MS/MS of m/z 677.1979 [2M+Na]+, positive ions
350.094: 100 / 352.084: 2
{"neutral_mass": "327.1041", "formula": "C17H17N3O2S", "precursor_ion": "C34H34N6NaO4S2+", "instrument": "Bruker timsTOF Pro 2", "collision_energy": "40 eV", "ccs": "258.2"}
